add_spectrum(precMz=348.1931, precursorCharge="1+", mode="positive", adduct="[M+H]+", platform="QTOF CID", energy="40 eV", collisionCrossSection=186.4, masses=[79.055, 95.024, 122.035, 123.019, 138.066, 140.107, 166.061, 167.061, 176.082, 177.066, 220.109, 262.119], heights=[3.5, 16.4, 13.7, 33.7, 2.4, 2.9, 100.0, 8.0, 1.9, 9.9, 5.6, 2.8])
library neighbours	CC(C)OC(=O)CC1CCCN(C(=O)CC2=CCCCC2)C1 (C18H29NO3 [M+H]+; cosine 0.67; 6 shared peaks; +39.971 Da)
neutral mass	347.1845
candidate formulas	C17H30ClNO4 (-1.5 ppm), C9H27FN7O4P (+3.5 ppm), C18H25N3O4 (+3.8 ppm), C14H27FN5O2P (-8.1 ppm); 36 CHNOPSFCl formulas within 10 ppm
formula	C18H25N3O4
precursor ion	C18H26N3O4+
groups	amide; methoxy; morpholine
smiles	O1CCN(C(=O)c2cnc(OCC3CC3)cn2)C2CC(OC)CCC12
